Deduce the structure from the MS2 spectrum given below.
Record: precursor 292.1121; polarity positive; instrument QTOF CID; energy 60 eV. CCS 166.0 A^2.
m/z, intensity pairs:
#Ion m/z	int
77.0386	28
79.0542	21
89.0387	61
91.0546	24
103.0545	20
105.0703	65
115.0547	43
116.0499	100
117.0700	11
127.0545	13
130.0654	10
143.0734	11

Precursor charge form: [M+H]+. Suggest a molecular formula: C14H17N3O2S. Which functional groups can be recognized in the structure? amide; thioether; benzene ring. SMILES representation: CNC(=O)CSc1nnc(CC(C)c2ccccc2)o1.
